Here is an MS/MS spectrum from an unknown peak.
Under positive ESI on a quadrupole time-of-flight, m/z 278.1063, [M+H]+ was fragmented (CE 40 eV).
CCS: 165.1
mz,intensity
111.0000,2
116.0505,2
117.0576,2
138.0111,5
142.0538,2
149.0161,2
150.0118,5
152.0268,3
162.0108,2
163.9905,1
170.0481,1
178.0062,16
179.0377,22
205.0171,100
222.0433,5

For [M+H]+ the neutral molecule weighs 278.1063 - 1.0073 = 277.0990.
My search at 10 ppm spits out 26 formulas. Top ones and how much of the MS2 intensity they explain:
C14H16ClN3O +3.0 ppm, 100%
C13H16N3O2P +3.6 ppm, 100%
C12H12FN5O2 +5.5 ppm, 99%
Equal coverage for C14H16ClN3O and C13H16N3O2P in the MS/MS; the formula we report is C14H16ClN3O (+3.0 ppm, RDBE 8).
Fragments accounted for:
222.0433 C10H9ClN3O+, loss of butene (C4H8)
205.0171 C10H6ClN2O+, loss of C4H11N
179.0377 C9H8ClN2+, loss of C5H9NO
These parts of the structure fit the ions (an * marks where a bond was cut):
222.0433 *n1cc(C(N)=O)c(-c2ccccc2Cl)n1
205.0171 *C(=O)c1cn(*)nc1-c1ccccc1Cl
179.0377 *c1cn(*)nc1-c1ccccc1Cl
These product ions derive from CC(C)(C)n1cc(C(N)=O)c(-c2ccccc2Cl)n1, molecular formula C14H16ClN3O.
